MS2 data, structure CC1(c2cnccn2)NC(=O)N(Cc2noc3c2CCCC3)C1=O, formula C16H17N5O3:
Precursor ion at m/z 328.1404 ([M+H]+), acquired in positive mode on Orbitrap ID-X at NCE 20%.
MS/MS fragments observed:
up to 5%: [177.077 [C8H9N4O+] / 122.071 [C6H8N3+]]
5 to 30%: [179.082 [C9H11N2O2+] / 162.066 [C8H8N3O+] / 150.066 [C7H8N3O+] / 149.058 [C7H7N3O+] / 148.050 [C7H6N3O+] / 136.076 [C8H10NO+]]
over 30%: [328.140 [C16H18N5O3+] / 205.072 [C9H9N4O2+]]
